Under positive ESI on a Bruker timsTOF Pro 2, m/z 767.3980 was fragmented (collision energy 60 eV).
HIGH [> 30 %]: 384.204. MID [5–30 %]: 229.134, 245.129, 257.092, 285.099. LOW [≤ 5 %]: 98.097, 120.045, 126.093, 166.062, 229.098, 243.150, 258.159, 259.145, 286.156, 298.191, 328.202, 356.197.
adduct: [2M+H]+
formula: C20H25N5O3
smiles: O=C(Nc1ccc(C(=O)N2CCCCCC2)cc1)c1cn(C2CCOC2)nn1
